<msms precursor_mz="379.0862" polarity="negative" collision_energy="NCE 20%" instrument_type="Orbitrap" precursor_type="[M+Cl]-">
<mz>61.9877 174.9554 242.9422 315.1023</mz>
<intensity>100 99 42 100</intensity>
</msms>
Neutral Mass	344.1168
Formula	C14H16N8OS
Smiles	Cc1sc(-n2cnnn2)c(C(=O)NCCNc2ncccn2)c1C
